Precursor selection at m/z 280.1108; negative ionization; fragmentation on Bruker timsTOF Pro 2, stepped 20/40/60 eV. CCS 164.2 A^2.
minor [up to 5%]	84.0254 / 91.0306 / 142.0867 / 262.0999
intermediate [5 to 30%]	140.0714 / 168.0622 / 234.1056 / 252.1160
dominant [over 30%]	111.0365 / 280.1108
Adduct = [M-H]-
Neutral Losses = H2O (water) to 262.0999, CO (carbon monoxide) to 252.1160
Formula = C13H16FN3O3
Groups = amide; lactam; alcohol; pyridine; aryl fluoride
Smiles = O=C(CN1CCCCC(O)C1=O)Nc1ccc(F)cn1
